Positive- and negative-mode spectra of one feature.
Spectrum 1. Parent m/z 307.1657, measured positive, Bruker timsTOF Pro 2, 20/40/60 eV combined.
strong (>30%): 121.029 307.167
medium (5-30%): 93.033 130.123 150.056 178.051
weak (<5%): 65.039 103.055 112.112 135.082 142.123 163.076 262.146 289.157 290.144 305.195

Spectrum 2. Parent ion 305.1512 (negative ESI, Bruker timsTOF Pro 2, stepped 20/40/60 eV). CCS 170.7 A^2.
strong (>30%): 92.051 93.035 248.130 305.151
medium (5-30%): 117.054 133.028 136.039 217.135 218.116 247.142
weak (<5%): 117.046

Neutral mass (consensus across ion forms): 306.1584 from 307.1657 as [M+H]+; 306.1585 from 305.1512 as [M-H]-
{"formula": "C16H22N2O4", "fragments": "from the [M+H]+ precursor, 178.051 C9H8NO3+, 150.056 C8H8NO2+, 130.123 C7H16NO+, 121.029 C7H5O2+, 93.033 C6H5O+", "smiles": "NC(=O)COc1ccccc1C(=O)N1CCCCC(CO)C1"}
